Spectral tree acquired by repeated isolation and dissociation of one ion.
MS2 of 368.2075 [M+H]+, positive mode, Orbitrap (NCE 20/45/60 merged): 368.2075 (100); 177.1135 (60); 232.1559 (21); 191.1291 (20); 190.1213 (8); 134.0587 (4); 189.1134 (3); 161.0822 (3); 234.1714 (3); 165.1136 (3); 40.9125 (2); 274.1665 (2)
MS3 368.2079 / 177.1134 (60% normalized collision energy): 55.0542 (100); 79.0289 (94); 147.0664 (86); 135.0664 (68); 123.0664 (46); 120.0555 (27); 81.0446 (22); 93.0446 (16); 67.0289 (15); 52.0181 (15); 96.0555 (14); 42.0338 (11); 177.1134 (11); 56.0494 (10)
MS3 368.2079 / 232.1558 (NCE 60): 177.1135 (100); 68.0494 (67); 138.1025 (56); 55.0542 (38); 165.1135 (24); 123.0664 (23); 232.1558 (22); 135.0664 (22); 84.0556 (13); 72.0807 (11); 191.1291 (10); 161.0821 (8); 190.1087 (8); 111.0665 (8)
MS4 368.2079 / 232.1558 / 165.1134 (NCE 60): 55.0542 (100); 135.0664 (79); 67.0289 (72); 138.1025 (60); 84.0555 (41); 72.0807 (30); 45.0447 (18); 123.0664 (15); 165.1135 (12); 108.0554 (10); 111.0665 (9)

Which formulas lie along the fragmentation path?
C20H26N5O2+, minus C11H13NO2 gives C9H13N4+
C20H26N5O2+, minus C8H8O2 gives C12H18N5+, minus C4H5N gives C8H13N4+
Deduce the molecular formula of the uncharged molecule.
C20H25N5O2
Resolved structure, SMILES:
CCC1CN2C=NC(N3CCN(C(=O)COc4ccccc4)CC3)=CC2=N1
Annotated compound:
1-(4-{2-ETHYL-2H,3H-IMIDAZO[1,2-C]PYRIMIDIN-7-YL}PIPERAZIN-1-YL)-2-PHENOXYETHAN-1-ONE
